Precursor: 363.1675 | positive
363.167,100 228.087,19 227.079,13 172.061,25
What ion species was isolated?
[M+Na]+
What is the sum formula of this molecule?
C20H24N2O3
Identify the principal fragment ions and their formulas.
228.087 C11H13N2NaO2+, 227.079 C11H12N2NaO2+, 172.061 C8H9N2NaO+
What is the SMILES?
CC(=O)Nc1cccc(NC(=O)C(C)Oc2ccc(C(C)C)cc2)c1
Name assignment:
N-[3-(acetylamino)phenyl]-2-(4-isopropylphenoxy)propanamide
Instrument:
Orbitrap ID-X, MSn scans merged into one pseudo-MS2
CE:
merged NCE 20/40/45/60
